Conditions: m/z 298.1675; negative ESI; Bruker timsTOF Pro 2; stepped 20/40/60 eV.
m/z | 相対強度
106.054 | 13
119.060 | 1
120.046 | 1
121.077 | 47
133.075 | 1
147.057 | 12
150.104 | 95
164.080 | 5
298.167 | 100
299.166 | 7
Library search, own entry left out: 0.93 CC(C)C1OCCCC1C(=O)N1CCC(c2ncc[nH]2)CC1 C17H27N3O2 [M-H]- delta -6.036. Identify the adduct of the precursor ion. [M-H]-. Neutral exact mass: 299.1746. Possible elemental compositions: C16H21N5O (+0.6 ppm), C15H25NO5 (+5.0 ppm), C10H23F2N5O3 (-7.1 ppm), C10H26ClN5O3 (+7.9 ppm), C11H27FN3O3P (-8.8 ppm); 17 CHNOPSFCl formulas within 10 ppm. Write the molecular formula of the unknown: C16H21N5O. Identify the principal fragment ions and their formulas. 150.104 C8H12N3-, 147.057 C8H7N2O-, 121.077 C7H9N2-, 106.054 C6H6N2-. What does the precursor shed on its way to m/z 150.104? C8H8N2O. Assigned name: 6-[4-(1H-imidazol-4-yl)piperidine-1-carbonyl]-4,5,6,7-tetrahydro-1H-indazole. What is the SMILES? C1(C(=O)N2CCC(c3c[nH]cn3)CC2)CCc2cn[nH]c2C1.
